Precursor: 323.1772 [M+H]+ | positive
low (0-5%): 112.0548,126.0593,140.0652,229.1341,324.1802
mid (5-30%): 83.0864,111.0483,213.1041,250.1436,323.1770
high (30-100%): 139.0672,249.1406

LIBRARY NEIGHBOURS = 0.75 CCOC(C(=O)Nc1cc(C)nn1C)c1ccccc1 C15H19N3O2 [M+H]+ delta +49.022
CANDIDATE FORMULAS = C19H27ClO2 (-0.1 ppm), C17H23FN2O3 (+2.0 ppm), C25H22 (-6.9 ppm), C10H26N8S2 (-7.0 ppm), C17H26ClF3 (+7.5 ppm); 28 CHNOPSFCl formulas within 10 ppm
FORMULA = C17H23FN2O3
FRAGMENTS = 249.1406 C14H18FN2O+; 213.1041 C10H14FN2O2+; 139.0672 C7H8FN2+; 111.0483 C6H6FN+; 83.0864 C6H11+
GROUPS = ester, amide, aniline nitrogen, benzene ring, aryl fluoride
SMILES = CCOC(=O)CNc1ccc(F)c(NC(=O)C2CCCCC2)c1
INSTRUMENT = Bruker timsTOF Pro 2
COLLISION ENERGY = 20/40/60 eV combined
CCS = 187.4
